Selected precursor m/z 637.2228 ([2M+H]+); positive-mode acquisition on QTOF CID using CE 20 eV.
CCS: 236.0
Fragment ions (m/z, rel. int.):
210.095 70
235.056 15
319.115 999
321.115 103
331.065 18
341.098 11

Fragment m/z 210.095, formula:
C11H16NOS+
What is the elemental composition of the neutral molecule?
C13H22N2O3S2
RDB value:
4
Functional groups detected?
amide, sulfonamide, thiophene
Report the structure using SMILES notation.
C(=O)(NCCc1ccc(S(=O)(=O)N(C)C)s1)C(C)(C)C
